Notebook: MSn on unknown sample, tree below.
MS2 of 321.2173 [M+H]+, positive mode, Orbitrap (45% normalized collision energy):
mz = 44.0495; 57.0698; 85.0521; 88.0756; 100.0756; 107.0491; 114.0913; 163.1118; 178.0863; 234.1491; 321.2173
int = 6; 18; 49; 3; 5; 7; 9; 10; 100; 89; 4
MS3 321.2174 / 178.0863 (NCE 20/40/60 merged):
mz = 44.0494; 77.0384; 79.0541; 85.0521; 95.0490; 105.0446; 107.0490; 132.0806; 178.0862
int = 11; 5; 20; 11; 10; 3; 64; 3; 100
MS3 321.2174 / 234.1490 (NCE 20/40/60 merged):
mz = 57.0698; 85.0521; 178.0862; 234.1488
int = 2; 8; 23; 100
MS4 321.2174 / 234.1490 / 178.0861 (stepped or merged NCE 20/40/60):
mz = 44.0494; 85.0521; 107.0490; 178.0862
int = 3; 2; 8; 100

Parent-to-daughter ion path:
C18H29N2O3+, minus C8H17NO gives C10H12NO2+
C18H29N2O3+, minus C4H9NO gives C14H20NO2+, minus C4H8 gives C10H12NO2+
FORMULA: C18H28N2O3
SMILES: CC(C)(C)c1ccc(OCC(=O)NCCN2CCOCC2)cc1
